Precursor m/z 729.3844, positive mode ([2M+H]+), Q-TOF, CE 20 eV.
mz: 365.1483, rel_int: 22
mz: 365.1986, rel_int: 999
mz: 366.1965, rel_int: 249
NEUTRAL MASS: 364.1899
FORMULA: C21H24N4O2
PRECURSOR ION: C42H49N8O4+
